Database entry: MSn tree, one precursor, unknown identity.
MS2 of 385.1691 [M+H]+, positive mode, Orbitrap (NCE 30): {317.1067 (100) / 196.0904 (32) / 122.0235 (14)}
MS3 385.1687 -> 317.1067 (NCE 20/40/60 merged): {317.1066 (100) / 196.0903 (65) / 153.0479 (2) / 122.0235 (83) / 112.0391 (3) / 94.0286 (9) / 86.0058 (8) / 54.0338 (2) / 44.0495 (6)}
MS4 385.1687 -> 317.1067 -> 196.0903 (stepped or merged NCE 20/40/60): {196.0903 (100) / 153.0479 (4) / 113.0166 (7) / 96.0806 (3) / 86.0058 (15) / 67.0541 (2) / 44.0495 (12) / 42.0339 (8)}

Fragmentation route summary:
C20H25N4O2S+ -(C5H8)-> C15H17N4O2S+ -(C6H3NO2)-> C9H14N3S+
FORMULA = C20H24N4O2S
SMILES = C1CCCC1Oc1ccc(C(=O)N2CC3CN(c4nccs4)CC3C2)cn1
